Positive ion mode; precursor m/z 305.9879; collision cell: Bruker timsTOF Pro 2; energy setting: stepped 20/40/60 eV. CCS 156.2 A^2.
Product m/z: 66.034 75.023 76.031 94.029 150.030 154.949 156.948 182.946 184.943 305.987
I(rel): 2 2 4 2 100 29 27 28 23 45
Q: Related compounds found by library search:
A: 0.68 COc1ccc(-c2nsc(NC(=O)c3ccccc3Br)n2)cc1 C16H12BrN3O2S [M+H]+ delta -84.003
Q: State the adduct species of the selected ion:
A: [M+H-NH3]+
Q: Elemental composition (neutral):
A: C12H11BrN4O2
Q: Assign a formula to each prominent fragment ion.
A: 182.946 C7H4BrO+, 154.949 C6H4Br+, 150.030 C6H4N3O2+, 76.031 C6H4+
Q: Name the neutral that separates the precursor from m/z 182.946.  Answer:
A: C5H5N3O
Q: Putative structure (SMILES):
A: Cn1cc(C(N)=O)c(NC(=O)c2ccc(Br)cc2)n1
